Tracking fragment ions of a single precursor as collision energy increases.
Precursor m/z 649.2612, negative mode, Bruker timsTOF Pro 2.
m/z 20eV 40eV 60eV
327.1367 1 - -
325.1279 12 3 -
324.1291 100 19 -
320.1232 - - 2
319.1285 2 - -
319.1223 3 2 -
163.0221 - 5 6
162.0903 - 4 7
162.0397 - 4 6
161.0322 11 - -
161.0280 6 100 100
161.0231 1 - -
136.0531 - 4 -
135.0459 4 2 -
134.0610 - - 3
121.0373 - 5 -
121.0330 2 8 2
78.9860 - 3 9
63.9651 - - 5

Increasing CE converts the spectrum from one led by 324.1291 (C16H22NO4S-) to one led by 161.0280 (C6H9O3S-).
1. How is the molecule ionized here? [2M-H]-
2. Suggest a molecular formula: C16H23NO4S
3. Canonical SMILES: CC(C)CS(=O)(=O)CC(=O)N1CCC(C)c2cccc(O)c21
